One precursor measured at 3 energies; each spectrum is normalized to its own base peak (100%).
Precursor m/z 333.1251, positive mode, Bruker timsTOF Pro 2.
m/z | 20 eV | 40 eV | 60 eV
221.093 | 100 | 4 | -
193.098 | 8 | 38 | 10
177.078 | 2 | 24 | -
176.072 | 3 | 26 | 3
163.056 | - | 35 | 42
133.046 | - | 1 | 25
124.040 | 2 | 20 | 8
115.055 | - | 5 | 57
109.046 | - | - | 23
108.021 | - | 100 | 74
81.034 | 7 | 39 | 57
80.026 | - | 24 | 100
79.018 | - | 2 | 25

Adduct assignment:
[M+H]+
Which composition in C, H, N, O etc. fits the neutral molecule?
C17H17FN2O4
Elucidated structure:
c1(F)ccccc1OCc1ccc(C(=O)N2CCC(C(N)=O)C2)o1
